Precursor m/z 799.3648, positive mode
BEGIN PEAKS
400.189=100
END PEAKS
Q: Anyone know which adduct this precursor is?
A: [2M+H]+
Q: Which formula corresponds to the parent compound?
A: C22H21N7O
Q: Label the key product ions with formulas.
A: 400.189 C22H22N7O+
Q: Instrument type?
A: Bruker timsTOF Pro 2
Q: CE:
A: 20 eV
Q: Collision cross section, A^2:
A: 275.8
